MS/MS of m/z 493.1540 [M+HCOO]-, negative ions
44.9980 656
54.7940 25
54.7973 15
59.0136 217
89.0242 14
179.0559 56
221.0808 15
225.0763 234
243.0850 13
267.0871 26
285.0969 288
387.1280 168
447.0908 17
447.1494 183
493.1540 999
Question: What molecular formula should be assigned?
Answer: C19H28O12
Question: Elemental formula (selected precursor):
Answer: C20H29O14-
Question: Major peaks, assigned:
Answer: 447.1494 C19H27O12-; 285.0969 C13H17O7-; 225.0763 C11H13O5-; 59.0136 C2H3O2-; 44.9980 CHO2-
Question: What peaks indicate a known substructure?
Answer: 59.0136 = acetate or sugar cross-ring ion
Question: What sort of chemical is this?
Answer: Lipids and lipid-like molecules > Prenol lipids > Terpene glycosides
Question: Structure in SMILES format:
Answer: COC(=O)C1=COC(OC2OC(CO)C(O)C(O)C2O)C2C1C(O)CC2(C)OC(C)=O
Question: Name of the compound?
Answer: 8-O-Acetyl shanzhiside methyl ester
Question: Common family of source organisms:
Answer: Lamiaceae
Question: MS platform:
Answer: Orbitrap ID-X
Question: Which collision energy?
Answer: 15% (normalized)
